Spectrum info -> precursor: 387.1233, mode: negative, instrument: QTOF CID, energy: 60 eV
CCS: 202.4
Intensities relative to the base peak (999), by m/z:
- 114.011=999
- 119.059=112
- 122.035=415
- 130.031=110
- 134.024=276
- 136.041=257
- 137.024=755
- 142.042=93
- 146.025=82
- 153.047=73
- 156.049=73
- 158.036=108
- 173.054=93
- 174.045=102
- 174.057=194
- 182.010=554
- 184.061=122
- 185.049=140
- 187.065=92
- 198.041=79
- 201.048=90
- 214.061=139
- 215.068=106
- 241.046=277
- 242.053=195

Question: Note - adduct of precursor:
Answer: [M-H]-
Question: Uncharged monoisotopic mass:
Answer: 388.1302
Question: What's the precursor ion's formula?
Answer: C19H20ClN4O3-
Question: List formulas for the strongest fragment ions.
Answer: 122.035 C5H4N3O-; 114.011 C5H5ClN-
Question: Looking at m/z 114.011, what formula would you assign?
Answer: C5H5ClN-
Question: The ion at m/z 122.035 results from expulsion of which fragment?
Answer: C14H16ClNO2
Question: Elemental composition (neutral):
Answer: C19H21ClN4O3
Question: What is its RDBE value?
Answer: 11
Question: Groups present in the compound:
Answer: amide; methoxy; benzene ring; pyrazole; aryl chloride
Question: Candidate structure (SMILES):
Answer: COc1ccc(Cn2ncc(C)c2NC(=O)c2cc(Cl)cn2C)cc1OC
